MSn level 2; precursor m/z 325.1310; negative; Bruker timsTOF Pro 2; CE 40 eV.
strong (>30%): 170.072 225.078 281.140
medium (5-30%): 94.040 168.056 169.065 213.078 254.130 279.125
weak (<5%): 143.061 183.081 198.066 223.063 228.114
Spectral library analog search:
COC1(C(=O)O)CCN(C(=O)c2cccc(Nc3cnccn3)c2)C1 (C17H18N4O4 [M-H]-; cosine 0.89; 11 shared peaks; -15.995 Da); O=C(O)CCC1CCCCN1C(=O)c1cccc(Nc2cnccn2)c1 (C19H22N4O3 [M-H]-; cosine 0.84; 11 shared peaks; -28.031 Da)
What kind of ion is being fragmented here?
[M-H]-
Deduce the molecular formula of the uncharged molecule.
C17H18N4O3
Identify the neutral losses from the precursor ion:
CO2 (carbon dioxide) to 281.140
Putative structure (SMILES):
O=C(O)C1CCCN(C(=O)c2cccc(Nc3cnccn3)c2)C1
Name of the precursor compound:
1-{3-[(pyrazin-2-yl)amino]benzoyl}piperidine-3-carboxylic acid
